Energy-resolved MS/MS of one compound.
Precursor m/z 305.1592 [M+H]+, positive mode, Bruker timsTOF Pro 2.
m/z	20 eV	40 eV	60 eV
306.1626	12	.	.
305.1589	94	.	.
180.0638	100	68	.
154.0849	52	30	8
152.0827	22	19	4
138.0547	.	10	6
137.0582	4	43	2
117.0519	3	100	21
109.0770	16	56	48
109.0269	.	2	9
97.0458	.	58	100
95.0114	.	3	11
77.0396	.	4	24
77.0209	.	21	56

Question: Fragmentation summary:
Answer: 180.0638 C7H9F3NO+, 154.0849 C6H11F3N+, 152.0827 C7H10N3O+, 137.0582 C6H8F3+, 117.0519 C6H7F2+, 95.0114 C3H2F3+, 77.0209 C3H3F2+
Question: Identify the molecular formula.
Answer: C13H19F3N4O
Question: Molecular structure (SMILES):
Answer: FC(F)(F)C1CCCN(C(=O)NCCc2cnn(C)c2)C1
Question: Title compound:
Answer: N-[2-(1-methyl-1H-pyrazol-4-yl)ethyl]-3-(trifluoromethyl)piperidine-1-carboxamide
